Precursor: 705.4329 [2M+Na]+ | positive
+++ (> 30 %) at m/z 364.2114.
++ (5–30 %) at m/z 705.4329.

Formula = C19H27N5O
Fragments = 364.2114 C19H27N5NaO+
Instrument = Bruker timsTOF Pro 2
Collision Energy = 20 eV
Ccs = 270.6
